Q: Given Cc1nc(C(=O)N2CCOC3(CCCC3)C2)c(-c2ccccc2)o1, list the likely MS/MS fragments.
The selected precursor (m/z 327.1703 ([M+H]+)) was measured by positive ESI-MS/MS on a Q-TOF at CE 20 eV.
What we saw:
229.098:999 327.171:979 247.108:839 186.056:703 124.113:204 204.067:136 230.081:44 240.139:28
Ion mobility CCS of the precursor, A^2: 175.9
